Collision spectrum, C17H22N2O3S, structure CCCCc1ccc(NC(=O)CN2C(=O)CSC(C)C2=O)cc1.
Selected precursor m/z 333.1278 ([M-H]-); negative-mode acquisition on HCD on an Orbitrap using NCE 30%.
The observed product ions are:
41.9981 = 44 = CNO- | 101.0061 = 66 = C4H5OS- | 103.0217 = 34 = C4H7OS- | 109.0164 = 33 = C5H3NO2- | 110.0243 = 187 = C5H4NO2- | 124.0398 = 454 = C6H6NO2- | 158.0275 = 23 = C6H8NO2S- | 203.1182 = 38 = C12H15N2O- | 222.0950 = 40 | 231.1131 = 439 = C13H15N2O2- | 257.1288 = 30 = C15H17N2O2- | 291.1168 = 131 = C15H19N2O2S- | 299.1394 = 999 = C17H19N2O3- | 333.1268 = 21 = C17H21N2O3S-
